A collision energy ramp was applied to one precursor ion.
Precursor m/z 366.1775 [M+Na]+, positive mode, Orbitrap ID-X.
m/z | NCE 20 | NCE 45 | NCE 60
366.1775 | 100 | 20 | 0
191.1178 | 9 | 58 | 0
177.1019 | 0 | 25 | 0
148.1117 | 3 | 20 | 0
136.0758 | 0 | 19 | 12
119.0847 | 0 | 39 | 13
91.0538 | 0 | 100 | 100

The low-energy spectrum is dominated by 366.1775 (C19H25N3NaO3+), the high-energy spectrum by 91.0538 (C7H7+).
{"fragments": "191.1178 C11H15N2O+, 177.1019 C10H13N2O+, 148.1117 C10H14N+, 136.0758 C8H10NO+, 91.0538 C7H7+", "formula": "C19H25N3O3", "smiles": "COc1ccccc1N1CCN(C(=O)c2nc(C(C)C)oc2C)CC1", "name": "1-(2-METHOXYPHENYL)-4-[5-METHYL-2-(PROPAN-2-YL)-1,3-OXAZOLE-4-CARBONYL]PIPERAZINE"}
